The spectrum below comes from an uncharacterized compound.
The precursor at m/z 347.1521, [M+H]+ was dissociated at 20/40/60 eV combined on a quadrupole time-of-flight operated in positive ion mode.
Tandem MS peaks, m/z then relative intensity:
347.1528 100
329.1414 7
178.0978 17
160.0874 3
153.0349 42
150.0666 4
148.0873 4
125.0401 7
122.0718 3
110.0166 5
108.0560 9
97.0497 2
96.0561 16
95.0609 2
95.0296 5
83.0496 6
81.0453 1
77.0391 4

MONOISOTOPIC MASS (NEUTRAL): 346.1441. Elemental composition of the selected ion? C17H20FN4O3+. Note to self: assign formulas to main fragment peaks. 178.0978 C9H12N3O+, 153.0349 C8H6FO2+, 125.0401 C7H6FO+, 108.0560 C5H6N3+, 96.0561 C4H6N3+. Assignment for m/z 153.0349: C8H6FO2+. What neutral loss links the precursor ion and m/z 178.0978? C8H8FNO2. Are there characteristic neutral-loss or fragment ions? 77.0391 = phenyl. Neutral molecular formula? C17H19FN4O3. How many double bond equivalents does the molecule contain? 10. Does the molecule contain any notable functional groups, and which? amide; methoxy; benzene ring; pyrimidine; aryl fluoride. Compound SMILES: c1cncnc1NC1COCCC1NC(=O)c1cccc(OC)c1F.
